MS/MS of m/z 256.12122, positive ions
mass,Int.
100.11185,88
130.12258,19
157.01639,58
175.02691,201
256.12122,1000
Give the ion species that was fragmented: [M+H]+
Deduce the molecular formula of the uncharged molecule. C12H18ClN3O
Which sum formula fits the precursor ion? C12H19ClN3O+
Report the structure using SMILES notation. CCc1n[nH]c(C(=O)N2CCCCCC2)c1Cl
Instrument: Orbitrap ID-X
Which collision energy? 20% (normalized)
